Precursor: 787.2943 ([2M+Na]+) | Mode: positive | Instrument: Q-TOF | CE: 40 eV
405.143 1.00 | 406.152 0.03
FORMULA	C21H22N2O5
FRAGMENTS	405.143 C21H22N2NaO5+
